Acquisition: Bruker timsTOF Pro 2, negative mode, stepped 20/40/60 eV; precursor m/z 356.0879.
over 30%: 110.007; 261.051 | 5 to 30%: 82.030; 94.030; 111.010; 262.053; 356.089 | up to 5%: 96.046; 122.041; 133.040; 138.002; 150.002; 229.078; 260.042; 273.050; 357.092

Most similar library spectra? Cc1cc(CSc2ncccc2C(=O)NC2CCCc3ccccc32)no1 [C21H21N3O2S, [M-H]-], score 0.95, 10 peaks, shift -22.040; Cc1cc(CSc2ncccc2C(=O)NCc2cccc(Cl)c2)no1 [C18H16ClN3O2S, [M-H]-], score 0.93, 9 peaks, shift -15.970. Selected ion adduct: [M-H]-. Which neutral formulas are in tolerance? C18H16FN3O2S (+1.3 ppm), C17H15N3O6 (-2.5 ppm), C20H14F3NO2 (-7.0 ppm); 101 CHNOPSFCl formulas within 10 ppm. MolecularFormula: C18H16FN3O2S. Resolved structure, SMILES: Cc1cc(CSc2ncccc2C(=O)NCc2ccc(F)cc2)no1.
